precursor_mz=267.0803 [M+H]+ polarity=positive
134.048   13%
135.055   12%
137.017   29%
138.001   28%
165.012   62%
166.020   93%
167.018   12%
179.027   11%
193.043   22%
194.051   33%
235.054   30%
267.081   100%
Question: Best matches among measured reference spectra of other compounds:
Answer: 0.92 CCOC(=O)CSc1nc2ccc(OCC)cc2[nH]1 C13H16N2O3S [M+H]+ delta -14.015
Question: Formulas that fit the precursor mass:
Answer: C6H13F3N2O6 (+1.7 ppm), C12H14N2O3S (+1.9 ppm), C11H19ClO3S (-5.0 ppm); 31 CHNOPSFCl formulas within 10 ppm
Question: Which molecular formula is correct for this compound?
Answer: C12H14N2O3S
Question: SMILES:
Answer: CCOc1ccc2[nH]c(SCC(=O)OC)nc2c1
Question: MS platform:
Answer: Bruker timsTOF Pro 2
Question: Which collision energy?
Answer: stepped 20/40/60 eV
Question: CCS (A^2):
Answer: 159.6
